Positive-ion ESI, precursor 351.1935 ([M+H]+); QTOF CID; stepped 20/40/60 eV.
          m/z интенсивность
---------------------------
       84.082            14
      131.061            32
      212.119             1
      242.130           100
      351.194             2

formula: C19H22N6O
fragments: 242.130 C14H16N3O+; 131.061 C8H7N2+; 84.082 C5H10N+
smiles: O=C(Cc1ccc2[nH]ncc2c1)N1CCCC1Cn1cc(C2CC2)nn1
name: 1-[(2S)-2-[(4-cyclopropyl-1H-1,2,3-triazol-1-yl)methyl]pyrrolidin-1-yl]-2-(1H-indazol-5-yl)ethan-1-one
